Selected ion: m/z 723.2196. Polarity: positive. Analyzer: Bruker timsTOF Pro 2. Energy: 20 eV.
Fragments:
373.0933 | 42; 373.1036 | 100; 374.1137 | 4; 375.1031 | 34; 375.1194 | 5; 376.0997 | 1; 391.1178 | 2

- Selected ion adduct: [2M+Na]+
- Write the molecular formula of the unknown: C16H19ClN4O3
- Annotate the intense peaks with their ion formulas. 373.1036 C16H19ClN4NaO3+
